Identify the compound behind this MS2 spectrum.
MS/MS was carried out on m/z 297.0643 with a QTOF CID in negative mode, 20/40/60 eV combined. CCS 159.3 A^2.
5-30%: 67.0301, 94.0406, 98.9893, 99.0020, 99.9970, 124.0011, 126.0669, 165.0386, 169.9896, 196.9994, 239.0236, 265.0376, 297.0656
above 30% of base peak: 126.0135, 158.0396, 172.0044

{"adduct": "[M-H]-", "formula": "C9H13F3N4O2S", "smiles": "COCCn1cnnc1SCC(=O)NCC(F)(F)F"}
